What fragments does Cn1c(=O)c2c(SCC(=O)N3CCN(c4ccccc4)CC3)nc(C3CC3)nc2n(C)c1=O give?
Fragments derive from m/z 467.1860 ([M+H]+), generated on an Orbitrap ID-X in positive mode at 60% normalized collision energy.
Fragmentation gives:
# above 30% of base peak
277.0751
# 5-30%
220.0538, 262.0517, 281.0703, 305.0702
# below 5%
263.0595
